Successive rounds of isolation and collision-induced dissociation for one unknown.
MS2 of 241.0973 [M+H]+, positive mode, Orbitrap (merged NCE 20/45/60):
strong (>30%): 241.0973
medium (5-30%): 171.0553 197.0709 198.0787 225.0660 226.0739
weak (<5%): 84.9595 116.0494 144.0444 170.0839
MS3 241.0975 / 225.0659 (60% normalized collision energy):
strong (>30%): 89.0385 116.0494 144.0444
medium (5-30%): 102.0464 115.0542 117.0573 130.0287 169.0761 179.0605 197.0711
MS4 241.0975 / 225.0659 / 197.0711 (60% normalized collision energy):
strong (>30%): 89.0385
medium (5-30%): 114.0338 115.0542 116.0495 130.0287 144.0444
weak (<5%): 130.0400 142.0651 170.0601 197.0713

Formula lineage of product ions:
C14H13N2O2+, minus CH4 gives C13H9N2O2+, minus CO gives C12H9N2O+
1. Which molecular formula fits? C14H12N2O2
2. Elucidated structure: CC(C)c1nc2c([nH]1)C(=O)C(=O)c1ccccc1-2
